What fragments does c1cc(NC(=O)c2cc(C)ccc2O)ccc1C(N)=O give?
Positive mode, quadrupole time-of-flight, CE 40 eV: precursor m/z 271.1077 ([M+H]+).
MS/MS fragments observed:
77.0388	20
79.0542	7
92.0497	14
94.0655	42
107.0495	27
120.0448	100
135.0446	81
137.0712	16
Collision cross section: 167.9
